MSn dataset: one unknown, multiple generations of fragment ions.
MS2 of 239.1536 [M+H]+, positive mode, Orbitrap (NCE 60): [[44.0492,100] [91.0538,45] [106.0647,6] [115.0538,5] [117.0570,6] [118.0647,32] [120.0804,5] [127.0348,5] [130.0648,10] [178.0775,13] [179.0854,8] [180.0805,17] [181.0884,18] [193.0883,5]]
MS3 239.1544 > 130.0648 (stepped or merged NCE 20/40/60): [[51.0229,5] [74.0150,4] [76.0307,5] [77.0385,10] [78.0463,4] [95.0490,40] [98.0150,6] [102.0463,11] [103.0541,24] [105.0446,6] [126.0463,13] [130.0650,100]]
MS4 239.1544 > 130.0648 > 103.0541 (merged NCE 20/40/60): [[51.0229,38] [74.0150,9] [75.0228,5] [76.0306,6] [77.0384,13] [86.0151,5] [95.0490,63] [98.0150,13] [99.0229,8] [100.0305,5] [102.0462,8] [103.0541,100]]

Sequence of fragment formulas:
C16H19N2+ -(C7H11N)-> C9H8N+ -(CHN)-> C8H7+
FORMULA: C16H18N2
SMILES: CN1Cc2c(N)cccc2C(c2ccccc2)C1
NAME: Nomifensine
